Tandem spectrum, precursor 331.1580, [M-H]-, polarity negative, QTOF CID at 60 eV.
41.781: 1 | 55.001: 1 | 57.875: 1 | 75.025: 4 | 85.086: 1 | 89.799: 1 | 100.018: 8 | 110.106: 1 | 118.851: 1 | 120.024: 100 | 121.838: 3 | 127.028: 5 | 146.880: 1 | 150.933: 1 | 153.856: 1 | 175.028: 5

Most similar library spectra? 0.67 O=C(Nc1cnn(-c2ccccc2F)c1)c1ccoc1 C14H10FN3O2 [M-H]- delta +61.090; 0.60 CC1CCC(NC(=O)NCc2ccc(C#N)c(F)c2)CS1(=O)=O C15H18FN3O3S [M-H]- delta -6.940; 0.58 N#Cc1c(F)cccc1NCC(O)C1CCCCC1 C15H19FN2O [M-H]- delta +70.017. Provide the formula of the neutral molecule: C17H21FN4O2. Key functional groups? urea, benzene ring, pyrrolidine, pyrazole, aryl fluoride. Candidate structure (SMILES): C1(COCC)CCN(C(=O)Nc2cnn(-c3ccccc3F)c2)C1. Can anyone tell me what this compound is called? 3-(ethoxymethyl)-N-[1-(2-fluorophenyl)-1H-pyrazol-4-yl]pyrrolidine-1-carboxamide.
